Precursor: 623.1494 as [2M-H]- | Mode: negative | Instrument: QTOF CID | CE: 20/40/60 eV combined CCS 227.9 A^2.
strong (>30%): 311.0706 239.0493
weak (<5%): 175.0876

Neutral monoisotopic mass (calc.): 312.0780. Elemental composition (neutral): C13H16N2O5S. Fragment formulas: 311.0706 C13H15N2O5S-; 239.0493 C10H11N2O3S-. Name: 3-(2-oxo-2,3,4,5-tetrahydro-1H-1-benzazepine-7-sulfonamido)propanoic acid. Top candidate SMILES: O=C(O)CCNS(=O)(=O)c1ccc2c(c1)CCCC(=O)N2.
